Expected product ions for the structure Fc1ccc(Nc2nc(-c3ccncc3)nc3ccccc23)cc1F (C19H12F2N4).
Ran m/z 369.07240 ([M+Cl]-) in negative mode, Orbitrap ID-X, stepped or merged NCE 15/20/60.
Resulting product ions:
333.09416 / 100 C19H11F2N4-, 331.07895 / 11, 313.08768 / 6 C19H10FN4-, 221.08252 / 5 C13H9N4-, 229.05756 / 3, 293.08200 / 3 C19H9N4-, 254.05244 / 3 C14H6F2N3-
